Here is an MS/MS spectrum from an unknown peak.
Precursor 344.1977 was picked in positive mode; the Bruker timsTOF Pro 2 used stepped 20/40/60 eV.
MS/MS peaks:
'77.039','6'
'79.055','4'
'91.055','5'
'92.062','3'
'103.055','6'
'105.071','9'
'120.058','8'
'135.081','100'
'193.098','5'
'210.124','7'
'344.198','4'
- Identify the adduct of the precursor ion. [M+H]+
- Which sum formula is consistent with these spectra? C19H25N3O3
- Structure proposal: COc1cc(CNC(=O)c2c(C)nc(C(C)(C)C)[nH]c2=O)ccc1C
- Which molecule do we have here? 2-tert-butyl-N-[(3-methoxy-4-methylphenyl)methyl]-4-methyl-6-oxo-1,6-dihydropyrimidine-5-carboxamide
